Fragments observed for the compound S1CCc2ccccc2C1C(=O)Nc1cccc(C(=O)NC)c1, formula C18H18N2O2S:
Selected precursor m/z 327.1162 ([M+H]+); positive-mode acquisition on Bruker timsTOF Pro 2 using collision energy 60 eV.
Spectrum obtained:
Peak m/z	int	assignment
91.055	54	C7H7+
94.066	29	C6H8N+
105.070	27	C8H9+
115.055	1000	C9H7+
134.019	136	C8H6S+
149.042	287	C9H9S+
